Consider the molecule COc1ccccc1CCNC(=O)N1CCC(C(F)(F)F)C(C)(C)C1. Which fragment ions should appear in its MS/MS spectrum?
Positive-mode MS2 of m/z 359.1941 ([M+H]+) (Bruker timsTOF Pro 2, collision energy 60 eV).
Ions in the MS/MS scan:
83.073 Th, 5 "C5H9N+"; 91.036 Th, 5 "C4H5F2+"; 97.045 Th, 5 "C6H6F+"; 105.070 Th, 9 "C8H9+"; 125.077 Th, 6 "C8H10F+"; 132.062 Th, 12 "C6H8F2N+"; 152.069 Th, 100 "C6H9F3N+"; 166.085 Th, 40 "C7H11F3N+"
CCS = 177.7
